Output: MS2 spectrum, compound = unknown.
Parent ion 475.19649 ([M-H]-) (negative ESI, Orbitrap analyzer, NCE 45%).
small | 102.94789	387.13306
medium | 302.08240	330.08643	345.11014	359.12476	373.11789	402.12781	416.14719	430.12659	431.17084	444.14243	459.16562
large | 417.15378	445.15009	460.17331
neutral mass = 476.2060
precursor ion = C26H27N4O5-
fragments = 460.17331 C25H24N4O5-; 459.16562 C25H23N4O5-; 445.15009 C24H21N4O5-; 444.14243 C24H20N4O5-; 417.15378 C23H21N4O4-
neutral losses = CH3 (a methyl radical) to 460.17331
formula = C26H28N4O5
rdbe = 15
class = Phenylpyridines
groups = amide; methoxy; benzene ring; pyridine; pyrazole
smiles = COCCCNC(=O)c1cc(-c2ccc(OC)c(OC)c2)nc2n[nH]c(-c3ccc(OC)cc3)c12
